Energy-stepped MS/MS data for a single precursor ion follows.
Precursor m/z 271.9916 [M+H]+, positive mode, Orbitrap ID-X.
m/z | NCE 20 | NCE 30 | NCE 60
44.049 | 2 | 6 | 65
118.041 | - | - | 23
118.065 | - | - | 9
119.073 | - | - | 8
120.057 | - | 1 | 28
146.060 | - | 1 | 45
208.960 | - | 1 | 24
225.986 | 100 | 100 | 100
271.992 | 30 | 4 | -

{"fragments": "225.986 C9H9BrNO+, 208.960 C9H6BrO+, 146.060 C9H8NO+, 120.057 C8H8O+, 118.041 C8H6O+, 44.049 C2H6N+", "formula": "C10H10BrNO3", "smiles": "OC(=O)C1NCCOc2ccc(Br)cc21"}
